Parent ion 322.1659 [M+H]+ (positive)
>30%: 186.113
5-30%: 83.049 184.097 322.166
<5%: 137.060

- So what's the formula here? C17H23NO5
- Can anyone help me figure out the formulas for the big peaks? 186.113 C9H16NO3+; 184.097 C9H14NO3+; 83.049 C5H7O+
- Please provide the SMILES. COc1ccc2c(c1)OCCN(C(=O)COCC1CCOC1)C2
- Identity: 1-(8-methoxy-2,3,4,5-tetrahydro-1,4-benzoxazepin-4-yl)-2-[(oxolan-3-yl)methoxy]ethan-1-one
- Instrument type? Bruker timsTOF Pro 2
- Which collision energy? 20 eV
- CCS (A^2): 175.8
